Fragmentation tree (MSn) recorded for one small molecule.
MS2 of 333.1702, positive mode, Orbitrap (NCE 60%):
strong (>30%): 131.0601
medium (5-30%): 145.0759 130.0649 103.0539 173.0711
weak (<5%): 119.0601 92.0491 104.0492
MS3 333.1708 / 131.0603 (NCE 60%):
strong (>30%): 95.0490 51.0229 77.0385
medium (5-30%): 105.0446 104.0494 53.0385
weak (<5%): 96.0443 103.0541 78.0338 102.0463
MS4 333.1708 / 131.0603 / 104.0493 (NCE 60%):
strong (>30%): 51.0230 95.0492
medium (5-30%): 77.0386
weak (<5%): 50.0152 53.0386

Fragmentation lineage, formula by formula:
C20H21N4O+, minus C12H14N2O gives C8H7N2+, minus CHN gives C7H6N+
- Which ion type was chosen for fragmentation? [M+H]+
- Molecular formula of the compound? C20H20N4O
- Annotation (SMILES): CC(c1cccc(C#N)c1)N(C)C(=O)CCc1[nH]nc2ccccc12
